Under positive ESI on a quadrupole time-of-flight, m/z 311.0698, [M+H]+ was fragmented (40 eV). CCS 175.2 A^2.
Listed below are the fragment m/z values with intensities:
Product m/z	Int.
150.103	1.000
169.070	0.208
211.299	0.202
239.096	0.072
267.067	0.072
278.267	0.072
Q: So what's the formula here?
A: C13H14N2O5S
Q: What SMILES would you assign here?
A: CN1C(=O)CC(NS(=O)(=O)c2cccc3c2OCC3)C1=O
